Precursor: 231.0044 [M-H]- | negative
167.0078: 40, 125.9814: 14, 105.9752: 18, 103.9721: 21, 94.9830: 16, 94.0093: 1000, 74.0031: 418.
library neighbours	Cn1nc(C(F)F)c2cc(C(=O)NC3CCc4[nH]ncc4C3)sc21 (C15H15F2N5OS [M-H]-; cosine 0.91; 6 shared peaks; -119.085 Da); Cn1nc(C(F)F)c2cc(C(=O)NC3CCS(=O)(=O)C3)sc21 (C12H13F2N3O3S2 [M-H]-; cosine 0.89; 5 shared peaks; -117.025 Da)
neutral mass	232.0118
formula	C8H6F2N2O2S
rdbe	6
smiles	c1(C(=O)O)cc2c(C(F)F)nn(C)c2s1
name	3-(difluoromethyl)-1-methyl-1H-thieno[2,3-c]pyrazole-5-carboxylic acid
instrument	Orbitrap ID-X
collision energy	NCE 60%
